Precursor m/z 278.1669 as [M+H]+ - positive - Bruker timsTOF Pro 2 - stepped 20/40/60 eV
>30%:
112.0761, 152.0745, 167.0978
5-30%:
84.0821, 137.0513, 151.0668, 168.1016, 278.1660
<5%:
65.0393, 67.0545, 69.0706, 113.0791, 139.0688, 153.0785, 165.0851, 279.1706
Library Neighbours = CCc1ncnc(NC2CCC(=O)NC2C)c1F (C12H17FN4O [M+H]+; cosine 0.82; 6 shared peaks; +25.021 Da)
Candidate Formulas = C15H20FN3O (+2.1 ppm), C14H25ClFNO (-4.5 ppm), C15H23N3S (-5.9 ppm); 10 CHNOPSFCl formulas within 10 ppm
Formula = C15H20FN3O
Fragments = 167.0978 C9H12FN2+, 152.0745 C8H9FN2+, 112.0761 C6H10NO+
Smiles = CN1CCN(C(=O)C2CCC(N)C2)c2ccc(F)cc21
